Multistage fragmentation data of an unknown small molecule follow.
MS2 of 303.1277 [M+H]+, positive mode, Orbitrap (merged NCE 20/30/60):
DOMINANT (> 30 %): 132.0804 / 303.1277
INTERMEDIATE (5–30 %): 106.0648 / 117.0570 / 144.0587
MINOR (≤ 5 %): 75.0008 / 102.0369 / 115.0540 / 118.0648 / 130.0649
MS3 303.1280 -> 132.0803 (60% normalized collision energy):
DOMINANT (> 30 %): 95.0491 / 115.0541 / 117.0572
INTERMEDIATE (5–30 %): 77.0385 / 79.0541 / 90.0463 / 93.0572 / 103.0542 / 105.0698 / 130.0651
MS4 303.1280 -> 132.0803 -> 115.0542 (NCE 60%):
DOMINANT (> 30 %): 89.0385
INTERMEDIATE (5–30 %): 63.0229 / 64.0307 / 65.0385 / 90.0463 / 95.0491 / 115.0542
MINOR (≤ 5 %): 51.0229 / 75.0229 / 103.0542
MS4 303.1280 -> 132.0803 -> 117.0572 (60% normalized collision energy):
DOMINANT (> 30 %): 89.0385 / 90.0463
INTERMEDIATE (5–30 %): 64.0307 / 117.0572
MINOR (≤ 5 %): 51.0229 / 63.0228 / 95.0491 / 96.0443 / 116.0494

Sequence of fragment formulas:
C15H19N4OS+ -(C6H9N3OS)-> C9H10N+ -(H3N)-> C9H7+
C15H19N4OS+ -(C6H9N3OS)-> C9H10N+ -(CH3)-> C8H7N+
Neutral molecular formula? C15H18N4OS. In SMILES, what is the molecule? CCCc1nsc(NC2CCc3ccccc3NC2=O)n1.
